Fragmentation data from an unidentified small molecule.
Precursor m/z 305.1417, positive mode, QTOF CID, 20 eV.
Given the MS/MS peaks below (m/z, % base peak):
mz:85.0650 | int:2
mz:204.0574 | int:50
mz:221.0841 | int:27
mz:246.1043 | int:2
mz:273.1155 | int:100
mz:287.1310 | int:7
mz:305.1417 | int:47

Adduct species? [M+H-CH3OH]+. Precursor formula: C15H18FN4O2+. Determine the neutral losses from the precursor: H2O (water) to 287.1310; CH4O (methanol) to 273.1155. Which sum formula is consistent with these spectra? C16H21FN4O3. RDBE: 8. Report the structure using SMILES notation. CCC(NC(=O)c1nc(C)n(-c2ccc(F)cc2)n1)C(OC)OC.
